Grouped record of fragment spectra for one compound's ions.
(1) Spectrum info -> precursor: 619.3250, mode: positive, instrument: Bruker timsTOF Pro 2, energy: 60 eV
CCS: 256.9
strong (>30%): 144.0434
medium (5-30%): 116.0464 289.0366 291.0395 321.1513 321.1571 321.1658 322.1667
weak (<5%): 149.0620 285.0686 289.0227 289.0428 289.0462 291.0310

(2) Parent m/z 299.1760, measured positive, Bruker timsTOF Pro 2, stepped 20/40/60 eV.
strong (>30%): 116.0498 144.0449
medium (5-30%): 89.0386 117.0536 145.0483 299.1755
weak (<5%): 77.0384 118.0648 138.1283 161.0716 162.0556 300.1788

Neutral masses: 298.1679 from 619.3250 as [2M+Na]+, 298.1687 from 299.1760 as [M+H]+.
Formula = C18H22N2O2
Fragments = from the [2M+Na]+ precursor, 321.1571 C18H22N2NaO2+, 144.0434 C9H6NO+, 116.0464 C6H7NNa+
Smiles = C1CC2(C1)CC(CNC(=O)c1cc3ccccn3c1)CCO2
Name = N-({5-oxaspiro[3.5]nonan-8-yl}methyl)indolizine-2-carboxamide
